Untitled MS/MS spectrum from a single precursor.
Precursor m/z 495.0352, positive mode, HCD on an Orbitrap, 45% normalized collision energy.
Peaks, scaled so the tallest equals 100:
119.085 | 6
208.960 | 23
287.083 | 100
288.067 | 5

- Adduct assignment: [M+H]+
- From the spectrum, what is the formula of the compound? C24H16BrFN2O4
- Predicted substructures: carboxylic acid, amide, benzene ring, aryl fluoride, aryl bromide
- Compound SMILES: O=C(O)Cc1ccc2oc(-c3ccc(NC(=O)C=Cc4ccc(Br)cc4)c(F)c3)nc2c1
